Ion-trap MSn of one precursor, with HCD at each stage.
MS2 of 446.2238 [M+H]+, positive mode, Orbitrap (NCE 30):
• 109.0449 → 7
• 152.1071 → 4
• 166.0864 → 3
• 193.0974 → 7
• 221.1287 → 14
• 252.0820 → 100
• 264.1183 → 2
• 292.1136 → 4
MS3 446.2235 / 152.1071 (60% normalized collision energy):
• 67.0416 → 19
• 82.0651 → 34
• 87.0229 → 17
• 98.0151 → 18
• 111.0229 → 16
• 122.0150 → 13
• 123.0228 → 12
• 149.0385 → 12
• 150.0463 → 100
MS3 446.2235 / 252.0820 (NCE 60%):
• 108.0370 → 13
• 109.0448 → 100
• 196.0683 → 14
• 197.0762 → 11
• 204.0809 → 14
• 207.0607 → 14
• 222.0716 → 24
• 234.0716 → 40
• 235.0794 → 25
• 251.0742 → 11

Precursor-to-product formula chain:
C27H29FN3O2+, minus C18H15FN2O gives C9H14NO+
C27H29FN3O2+, minus C11H18N2O gives C16H11FNO+
1. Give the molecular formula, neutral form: C27H28FN3O2
2. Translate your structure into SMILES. O=C(c1cc2ccccc2n1Cc1ccccc1F)N1CCC2C(CCC(=O)N2C2CC2)C1
